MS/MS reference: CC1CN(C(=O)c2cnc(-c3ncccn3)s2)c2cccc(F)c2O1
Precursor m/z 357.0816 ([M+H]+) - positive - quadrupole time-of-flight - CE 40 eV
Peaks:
strong (>30%): 162.013 163.021 190.008 315.036 357.082
medium (5-30%): 106.041 123.001 136.011 138.036 166.068 219.034 287.041
weak (<5%): 124.009 150.035 152.052 154.031 167.992 194.062 204.058 299.040
Ion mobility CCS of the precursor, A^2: 179.7
